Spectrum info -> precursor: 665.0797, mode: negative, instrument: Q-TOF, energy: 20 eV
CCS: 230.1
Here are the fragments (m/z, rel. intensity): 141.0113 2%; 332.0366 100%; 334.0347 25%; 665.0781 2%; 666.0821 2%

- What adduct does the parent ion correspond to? [2M-H]-
- What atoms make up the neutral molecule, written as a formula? C13H16ClNO5S
- Precursor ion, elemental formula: C26H31Cl2N2O10S2-
- What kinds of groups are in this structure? carboxylic acid, alcohol, sulfonamide, benzene ring, piperidine, aryl chloride
- Proposed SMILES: Cc1c(Cl)cc(S(=O)(=O)N2CCCC(O)C2)cc1C(=O)O
